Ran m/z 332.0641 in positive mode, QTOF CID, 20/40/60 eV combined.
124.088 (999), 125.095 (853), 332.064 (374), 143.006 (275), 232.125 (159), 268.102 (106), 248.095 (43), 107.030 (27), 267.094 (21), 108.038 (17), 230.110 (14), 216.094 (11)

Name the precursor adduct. [M+H]+
State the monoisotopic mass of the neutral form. 331.0558
Best-fit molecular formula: C13H15ClFN3O2S
Which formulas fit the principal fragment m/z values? 143.006 C7H5ClF+
Total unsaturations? 7
Give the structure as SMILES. CCc1nnc(CS(=O)(=O)Cc2ccc(F)cc2Cl)n1C
